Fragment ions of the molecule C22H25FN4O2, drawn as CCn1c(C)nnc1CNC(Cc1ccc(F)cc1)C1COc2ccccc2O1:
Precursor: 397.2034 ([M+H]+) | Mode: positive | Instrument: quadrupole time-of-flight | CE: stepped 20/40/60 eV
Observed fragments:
mz <- c(84.057, 109.046, 112.088, 124.088, 137.064, 152.088, 286.125, 397.204)
intensity <- c(20, 5, 83, 4, 4, 28, 5, 100)
ann <- c("C3H6N3+", "C7H6F+", "C5H10N3+", NA, "C8H8FN+", "C9H11FN+", "C17H17FNO2+", "C22H26FN4O2+")
